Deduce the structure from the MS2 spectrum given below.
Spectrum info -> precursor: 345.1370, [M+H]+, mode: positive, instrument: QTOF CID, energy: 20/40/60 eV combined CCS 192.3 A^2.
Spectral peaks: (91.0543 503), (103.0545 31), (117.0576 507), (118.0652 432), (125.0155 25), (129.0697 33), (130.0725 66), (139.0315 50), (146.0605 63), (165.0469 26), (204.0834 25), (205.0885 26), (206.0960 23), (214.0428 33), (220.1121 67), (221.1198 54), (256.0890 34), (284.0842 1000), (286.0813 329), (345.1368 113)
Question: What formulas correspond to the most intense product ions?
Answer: 284.0842 C17H15ClNO+, 221.1198 C16H15N+, 220.1121 C16H14N+, 146.0605 C9H8NO+, 139.0315 C8H8Cl+, 118.0652 C8H8N+, 117.0576 C8H7N+, 91.0543 C7H7+
Question: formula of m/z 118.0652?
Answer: C8H8N+
Question: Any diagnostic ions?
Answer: 91.0543 = benzyl/tropylium
Question: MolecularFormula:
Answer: C19H21ClN2O2
Question: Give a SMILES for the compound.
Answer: O=C(NCCO)c1cccc(NC2CC(c3ccccc3Cl)C2)c1
Question: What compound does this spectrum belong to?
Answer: 3-{[3-(2-chlorophenyl)cyclobutyl]amino}-N-(2-hydroxyethyl)benzamide
